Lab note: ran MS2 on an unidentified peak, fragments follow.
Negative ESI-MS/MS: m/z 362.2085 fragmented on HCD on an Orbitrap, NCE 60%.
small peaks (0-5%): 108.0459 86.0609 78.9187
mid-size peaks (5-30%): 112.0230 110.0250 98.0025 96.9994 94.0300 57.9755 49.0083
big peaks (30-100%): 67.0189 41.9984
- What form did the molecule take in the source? [M-H]-
- Neutral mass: 363.2158
- Composition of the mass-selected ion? C19H28N3O4-
- Assigned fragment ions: 110.0250 C5H4NO2-, 94.0300 C5H4NO-, 67.0189 C4H3O-, 49.0083 C4H-, 41.9984 CNO-
- The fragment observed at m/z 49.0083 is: C4H-
- m/z 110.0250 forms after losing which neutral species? C14H24N2O2
- Is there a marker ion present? 41.9984 = cyanate
- What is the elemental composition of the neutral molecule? C19H29N3O4
- double_bond_equivalents: 7
- Functional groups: amide; tertiary amine; morpholine; furan
- SMILES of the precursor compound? CC(NC(=O)c1ccoc1)C(=O)NCC1(N2CCOCC2)CCCCC1
